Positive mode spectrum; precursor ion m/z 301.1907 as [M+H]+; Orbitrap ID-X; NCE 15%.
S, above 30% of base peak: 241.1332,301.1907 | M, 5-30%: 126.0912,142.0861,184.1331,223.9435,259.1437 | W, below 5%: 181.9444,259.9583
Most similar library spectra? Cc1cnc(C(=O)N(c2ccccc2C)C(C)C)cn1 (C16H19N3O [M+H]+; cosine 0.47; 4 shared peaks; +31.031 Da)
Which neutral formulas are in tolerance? C8H22F2N8O2 (+0.2 ppm), C15H28ClF3 (+0.9 ppm), C18H24N2O2 (-1.2 ppm); 11 CHNOPSFCl formulas within 5 ppm
Anyone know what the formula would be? C18H24N2O2
What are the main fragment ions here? 259.1437 C15H19N2O2+; 241.1332 C15H17N2O+; 184.1331 C10H18NO2+; 142.0861 C7H12NO2+; 126.0912 C7H12NO+
Annotation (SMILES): CC(C)OCCCN1C(=O)CCC1c1c[nH]c2ccccc12
